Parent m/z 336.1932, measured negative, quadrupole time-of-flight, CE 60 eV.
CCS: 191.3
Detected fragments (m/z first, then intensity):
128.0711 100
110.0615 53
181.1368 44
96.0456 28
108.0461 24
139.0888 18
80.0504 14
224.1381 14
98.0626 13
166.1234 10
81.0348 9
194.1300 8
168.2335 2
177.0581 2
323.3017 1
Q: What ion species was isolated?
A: [M-H]-
Q: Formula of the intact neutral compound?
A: C17H27N3O4
Q: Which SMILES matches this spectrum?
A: CC1(C(=O)O)CCN(C(=O)C2CCCN(C(=O)N3CCCC3)C2)C1
